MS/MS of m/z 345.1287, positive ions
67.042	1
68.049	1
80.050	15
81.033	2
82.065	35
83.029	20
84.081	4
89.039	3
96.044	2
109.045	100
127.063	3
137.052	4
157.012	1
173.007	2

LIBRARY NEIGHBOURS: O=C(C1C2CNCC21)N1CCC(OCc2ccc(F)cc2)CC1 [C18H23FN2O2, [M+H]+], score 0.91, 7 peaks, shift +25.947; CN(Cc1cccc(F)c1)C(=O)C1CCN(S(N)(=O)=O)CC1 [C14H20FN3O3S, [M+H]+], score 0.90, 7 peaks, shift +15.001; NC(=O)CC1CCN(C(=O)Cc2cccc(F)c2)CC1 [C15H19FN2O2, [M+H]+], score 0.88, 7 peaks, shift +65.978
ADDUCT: [M+H]+
FORMULA: C15H21FN2O4S
DIAGNOSTIC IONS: 109.045 = fluorobenzyl, 84.081 = tetrahydropyridinium (piperidine type)
SMILES: Cc1ccc(S(=O)(=O)N2CC(C(=O)O)CC(N(C)C)C2)cc1F
INSTRUMENT: Bruker timsTOF Pro 2
COLLISION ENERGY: 60 eV
CCS: 174.2
